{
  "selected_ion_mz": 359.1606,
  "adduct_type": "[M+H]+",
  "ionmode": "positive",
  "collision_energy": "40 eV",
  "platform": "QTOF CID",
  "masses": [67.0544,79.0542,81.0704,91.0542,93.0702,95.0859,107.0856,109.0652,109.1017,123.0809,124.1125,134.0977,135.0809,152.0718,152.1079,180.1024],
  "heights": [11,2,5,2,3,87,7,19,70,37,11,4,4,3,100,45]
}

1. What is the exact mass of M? 358.1529
2. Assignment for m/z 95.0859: C7H11+
3. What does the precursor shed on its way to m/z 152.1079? C10H9NO4
4. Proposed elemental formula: C19H22N2O5
5. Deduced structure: COC(=O)c1ccc(NC(=O)CN2C(=O)CC3(CCCCC3)C2=O)cc1
